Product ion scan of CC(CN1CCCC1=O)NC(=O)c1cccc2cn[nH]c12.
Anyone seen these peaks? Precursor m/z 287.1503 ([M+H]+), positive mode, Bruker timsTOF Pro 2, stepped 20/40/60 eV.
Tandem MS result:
145.040/100% <C8H5N2O+> | 126.092/40% <C7H12NO+> | 287.151/32% <C15H19N4O2+> | 117.045/31% <C7H5N2+> | 90.034/25% <C6H4N+> | 125.108/18% <C7H13N2+> | 202.098/5% <C11H12N3O+>
